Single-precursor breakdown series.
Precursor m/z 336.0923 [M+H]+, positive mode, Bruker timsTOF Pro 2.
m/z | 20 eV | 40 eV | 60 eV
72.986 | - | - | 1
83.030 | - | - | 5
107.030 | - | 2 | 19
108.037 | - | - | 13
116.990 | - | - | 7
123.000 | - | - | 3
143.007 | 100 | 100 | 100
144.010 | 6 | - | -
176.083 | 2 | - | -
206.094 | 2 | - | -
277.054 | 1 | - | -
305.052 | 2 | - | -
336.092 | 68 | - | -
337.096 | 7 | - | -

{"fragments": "143.007 C7H5ClF+; 108.037 C7H5F+; 107.030 C7H4F+", "formula": "C16H15ClFN3O2", "smiles": "c1(=O)cc(C(=O)N(C)Cc2c(F)cccc2Cl)nc(C2CC2)[nH]1"}
